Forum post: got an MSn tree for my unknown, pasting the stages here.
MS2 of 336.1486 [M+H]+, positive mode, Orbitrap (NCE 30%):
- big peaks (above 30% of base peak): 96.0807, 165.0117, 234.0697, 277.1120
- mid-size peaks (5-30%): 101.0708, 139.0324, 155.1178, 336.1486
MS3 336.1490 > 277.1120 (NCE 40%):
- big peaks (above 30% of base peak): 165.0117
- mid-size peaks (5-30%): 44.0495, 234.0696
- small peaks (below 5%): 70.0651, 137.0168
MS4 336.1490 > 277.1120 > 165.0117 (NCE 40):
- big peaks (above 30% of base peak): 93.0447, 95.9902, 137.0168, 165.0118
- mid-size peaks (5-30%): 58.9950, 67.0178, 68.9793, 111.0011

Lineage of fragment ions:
C15H22N5O2S+ -(C2H5NO)-> C13H17N4OS+ -(C6H12N2)-> C7H5N2OS+
What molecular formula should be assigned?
C15H21N5O2S
2D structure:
O=C(CN1CCC(NC(=O)c2sc3nccn3c2C)CC1)NC
